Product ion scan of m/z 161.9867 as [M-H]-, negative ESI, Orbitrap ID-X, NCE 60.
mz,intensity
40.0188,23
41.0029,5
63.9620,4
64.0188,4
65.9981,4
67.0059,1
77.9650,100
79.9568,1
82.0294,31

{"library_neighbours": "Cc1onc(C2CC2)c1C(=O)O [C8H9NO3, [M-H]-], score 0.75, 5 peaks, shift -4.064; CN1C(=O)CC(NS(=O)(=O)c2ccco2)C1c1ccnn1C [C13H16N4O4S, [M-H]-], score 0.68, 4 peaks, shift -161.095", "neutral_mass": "162.9939", "formula": "C4H5NO4S", "fragments": "82.0294 C4H4NO-; 77.9650 NO2S-; 40.0188 C2H2N-", "class": "Organic acids and derivatives > Organic sulfuric acids and derivatives", "groups": "lactam, sulfonamide", "smiles": "C1(C)=CC(=O)NS(=O)(=O)O1", "name": "Acesulfame"}
